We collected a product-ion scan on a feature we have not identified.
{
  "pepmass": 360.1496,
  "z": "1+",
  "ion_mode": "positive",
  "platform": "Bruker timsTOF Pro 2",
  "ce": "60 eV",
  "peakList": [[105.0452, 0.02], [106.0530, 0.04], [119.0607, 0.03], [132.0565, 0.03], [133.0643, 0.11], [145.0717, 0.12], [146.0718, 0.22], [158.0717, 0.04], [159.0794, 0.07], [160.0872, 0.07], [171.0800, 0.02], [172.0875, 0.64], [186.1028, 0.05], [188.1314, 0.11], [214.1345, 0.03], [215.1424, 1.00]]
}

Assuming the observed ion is [M+H]+, M is 360.1496 - 1.0073 = 359.1423 Da.
Mass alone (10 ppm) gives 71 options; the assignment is C17H21N5O2S, error +2.0 ppm, RDBE 10.
Fragment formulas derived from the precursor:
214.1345 C13H16N3+, loss of C4H6N2O2S
188.1314 C12H16N2+, loss of C5H6N3O2S
186.1028 C11H12N3+, loss of C6H10N2O2S
172.0875 C10H10N3+, loss of C7H12N2O2S
160.0872 C9H10N3+, loss of C8H12N2O2S
158.0717 C9H8N3+, loss of C8H14N2O2S
146.0718 C8H8N3+, loss of C9H14N2O2S
The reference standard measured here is N-(2-cyclohexyl-1H-1,3-benzodiazol-5-yl)-1-methyl-1H-pyrazole-4-sulfonamide, C17H21N5O2S, Cn1cc(S(=O)(=O)Nc2ccc3[nH]c(C4CCCCC4)nc3c2)cn1.
